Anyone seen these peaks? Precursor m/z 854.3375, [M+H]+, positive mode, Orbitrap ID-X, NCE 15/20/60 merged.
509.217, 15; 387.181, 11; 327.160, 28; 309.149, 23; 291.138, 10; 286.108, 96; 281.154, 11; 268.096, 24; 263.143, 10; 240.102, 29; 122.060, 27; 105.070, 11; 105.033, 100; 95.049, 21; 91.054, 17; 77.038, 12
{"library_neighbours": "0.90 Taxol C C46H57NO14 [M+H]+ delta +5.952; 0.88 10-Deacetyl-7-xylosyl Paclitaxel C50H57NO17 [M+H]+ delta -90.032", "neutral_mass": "853.3310", "formula": "C47H51NO14", "diagnostic_ions": "105.033 = benzoyl, 91.054 = benzyl/tropylium, 77.038 = phenyl", "smiles": "CC(=O)OC1C(=O)C2(C)C(O)CC3OCC3(OC(C)=O)C2C(OC(=O)c2ccccc2)C2(O)CC(OC(=O)C(O)C(NC(=O)c3ccccc3)c3ccccc3)C(C)=C1C2(C)C", "main_genus": "Taxus"}
